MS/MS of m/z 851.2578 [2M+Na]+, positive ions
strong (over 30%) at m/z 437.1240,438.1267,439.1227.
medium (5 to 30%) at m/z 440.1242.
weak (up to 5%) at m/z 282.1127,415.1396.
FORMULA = C22H23ClN2O4
SMILES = O=C(NC(CC(=O)N1CCCC(C(=O)O)C1)c1ccccc1)c1ccccc1Cl
INSTRUMENT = Bruker timsTOF Pro 2
COLLISION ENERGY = 20/40/60 eV combined
CCS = 285.5
